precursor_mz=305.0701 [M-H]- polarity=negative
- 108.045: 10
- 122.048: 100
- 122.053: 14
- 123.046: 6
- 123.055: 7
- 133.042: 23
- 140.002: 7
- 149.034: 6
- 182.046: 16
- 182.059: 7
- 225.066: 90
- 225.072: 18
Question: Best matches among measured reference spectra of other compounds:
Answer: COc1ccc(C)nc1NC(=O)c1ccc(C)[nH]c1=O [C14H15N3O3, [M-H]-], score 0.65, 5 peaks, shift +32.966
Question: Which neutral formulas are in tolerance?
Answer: C15H15ClN2O3 (+0.8 ppm), C10H15ClF4N2O2 (+5.1 ppm), C10H21ClF2N2S2 (-9.5 ppm); 66 CHNOPSFCl formulas within 10 ppm
Question: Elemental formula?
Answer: C15H15ClN2O3
Question: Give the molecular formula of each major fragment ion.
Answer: 133.042 C7H5N2O-, 108.045 C6H6NO-
Question: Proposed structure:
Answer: COc1cccc(Cl)c1CC(=O)Nc1c[nH]c(=O)c(C)c1
Question: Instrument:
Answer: Bruker timsTOF Pro 2
Question: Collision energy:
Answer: 60 eV
Question: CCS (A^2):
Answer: 162.7
